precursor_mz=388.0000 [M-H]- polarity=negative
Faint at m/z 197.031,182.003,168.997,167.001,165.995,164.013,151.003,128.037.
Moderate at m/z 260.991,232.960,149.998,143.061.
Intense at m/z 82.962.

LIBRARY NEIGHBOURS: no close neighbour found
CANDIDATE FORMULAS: C14H13ClFN3O3S2 (+0.5 ppm), C13H5F2N9S2 (-1.2 ppm), C11H6ClF2N7O5 (-3.7 ppm); 196 CHNOPSFCl formulas within 10 ppm
FORMULA: C14H13ClFN3O3S2
SMILES: O=C(Cc1cscn1)Nc1cc(S(=O)(=O)NC2CC2)c(Cl)cc1F
INSTRUMENT: Bruker timsTOF Pro 2
COLLISION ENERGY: 60 eV
CCS: 187.2
